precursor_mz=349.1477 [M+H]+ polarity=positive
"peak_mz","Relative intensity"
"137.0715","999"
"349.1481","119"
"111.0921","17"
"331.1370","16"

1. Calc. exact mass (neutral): 348.1398
2. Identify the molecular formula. C17H18F2N4O2
3. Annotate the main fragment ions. 137.0715 C7H9N2O+
4. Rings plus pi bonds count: 10
5. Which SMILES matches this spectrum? Cc1nn(C)c(C)c1C(=O)NC1CCN(c2c(F)cccc2F)C1=O
6. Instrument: Bruker timsTOF Pro 2
7. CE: 20 eV
8. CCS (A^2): 186.1
